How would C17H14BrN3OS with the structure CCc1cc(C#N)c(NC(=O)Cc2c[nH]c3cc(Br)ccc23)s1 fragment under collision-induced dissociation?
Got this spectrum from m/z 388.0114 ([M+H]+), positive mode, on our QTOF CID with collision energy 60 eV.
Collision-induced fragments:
- above 30% of base peak: 207.976	129.058	130.065
- 5-30%: 128.050	102.047	77.039
- below 5%: 103.055	101.039	157.053	137.017
